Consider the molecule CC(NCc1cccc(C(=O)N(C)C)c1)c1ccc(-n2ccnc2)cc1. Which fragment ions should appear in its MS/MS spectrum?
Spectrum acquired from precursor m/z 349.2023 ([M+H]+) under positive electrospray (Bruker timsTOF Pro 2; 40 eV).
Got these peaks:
```text
349.2037  2 (C21H25N4O+)
172.0908  40
171.0924  53 (C11H11N2+)
169.0765  2 (C11H9N2+)
162.0921  2 (C10H12NO+)
156.0692  5 (C10H8N2+)
145.0779  5 (C9H9N2+)
144.0814  9 (C10H10N+)
144.0687  3 (C9H8N2+)
119.0498  100 (C8H7O+)
117.0707  4 (C9H9+)
91.0551  19 (C7H7+)
```
CCS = 183.3
